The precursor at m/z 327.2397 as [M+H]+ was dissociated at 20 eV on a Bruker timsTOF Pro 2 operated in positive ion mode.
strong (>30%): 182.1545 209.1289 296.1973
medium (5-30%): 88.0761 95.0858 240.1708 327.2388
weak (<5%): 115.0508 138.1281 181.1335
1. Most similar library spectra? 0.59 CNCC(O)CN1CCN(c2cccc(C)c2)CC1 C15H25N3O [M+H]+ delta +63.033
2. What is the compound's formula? C16H30N4O3
3. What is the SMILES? CNC(=O)NC(=O)C(C)NCC1(N2CCOCC2)CCCCC1
4. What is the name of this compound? 3-methyl-1-[2-({[1-(morpholin-4-yl)cyclohexyl]methyl}amino)propanoyl]urea
